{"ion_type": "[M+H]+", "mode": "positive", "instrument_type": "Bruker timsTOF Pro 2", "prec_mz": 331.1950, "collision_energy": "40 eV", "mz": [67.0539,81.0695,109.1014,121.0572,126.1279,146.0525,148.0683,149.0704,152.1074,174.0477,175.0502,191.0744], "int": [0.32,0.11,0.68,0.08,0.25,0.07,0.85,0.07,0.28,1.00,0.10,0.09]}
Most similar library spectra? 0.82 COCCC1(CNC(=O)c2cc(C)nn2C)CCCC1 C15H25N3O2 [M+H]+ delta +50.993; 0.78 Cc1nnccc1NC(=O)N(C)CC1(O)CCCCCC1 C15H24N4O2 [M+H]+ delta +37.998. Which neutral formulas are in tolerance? C14H29ClF2N2O2 (-2.5 ppm), C15H24F2N4O2 (+3.0 ppm), C9H27ClN8O3 (-5.3 ppm), C12H28F2N4O2S (-7.2 ppm), C10H22F4N8 (-8.0 ppm); 26 CHNOPSFCl formulas within 10 ppm. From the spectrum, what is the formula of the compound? C15H24F2N4O2. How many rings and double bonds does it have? 5. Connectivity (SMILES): COCCC1(CNC(=O)Nc2cnn(CC(F)F)c2)CCCC1.
